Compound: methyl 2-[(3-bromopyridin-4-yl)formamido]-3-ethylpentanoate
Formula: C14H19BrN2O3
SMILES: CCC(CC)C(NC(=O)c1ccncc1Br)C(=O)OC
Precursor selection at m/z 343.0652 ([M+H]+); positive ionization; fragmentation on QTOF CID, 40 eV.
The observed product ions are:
Strong (> 30 %) at m/z 156.953, 157.960, 283.045.
Medium (5–30 %) at m/z 173.955, 175.123, 200.966, 203.118, 212.966.
CCS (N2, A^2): 177.8
